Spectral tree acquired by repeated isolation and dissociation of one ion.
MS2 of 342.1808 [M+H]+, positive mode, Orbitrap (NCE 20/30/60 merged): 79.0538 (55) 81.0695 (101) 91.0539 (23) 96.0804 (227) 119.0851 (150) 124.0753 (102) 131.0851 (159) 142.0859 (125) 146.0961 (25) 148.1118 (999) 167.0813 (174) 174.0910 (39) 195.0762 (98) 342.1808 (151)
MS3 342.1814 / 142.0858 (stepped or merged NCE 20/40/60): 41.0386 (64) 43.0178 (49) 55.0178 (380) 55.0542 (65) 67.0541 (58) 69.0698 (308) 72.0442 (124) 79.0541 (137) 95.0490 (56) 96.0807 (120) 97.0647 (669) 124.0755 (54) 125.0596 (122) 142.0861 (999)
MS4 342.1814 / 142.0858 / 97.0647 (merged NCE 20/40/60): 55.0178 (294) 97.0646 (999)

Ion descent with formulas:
C19H24N3O3+, minus C12H12N2O gives C7H12NO2+, minus CH3NO gives C6H9O+
formula: C19H23N3O3
smiles: Cc1cccc2c1CCN(C(=O)C1CCC3(CC1)NC(=O)NC3=O)C2
